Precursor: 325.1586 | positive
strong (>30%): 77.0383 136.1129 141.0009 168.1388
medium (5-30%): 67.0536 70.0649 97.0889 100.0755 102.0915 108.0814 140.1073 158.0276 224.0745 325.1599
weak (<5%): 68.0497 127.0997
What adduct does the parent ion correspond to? [M+H]+
Proposed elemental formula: C16H24N2O3S
Can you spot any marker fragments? 77.0383 = phenyl, 70.0649 = pyrrolinium (proline/pyrrolidine immonium)
functional_groups: methoxy; tertiary amine; sulfonamide; benzene ring; pyrrolidine
SMILES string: COC1CCN(C2CCCC2NS(=O)(=O)c2ccccc2)C1
Instrument: Bruker timsTOF Pro 2
CE: 40 eV
CCS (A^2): 172.9
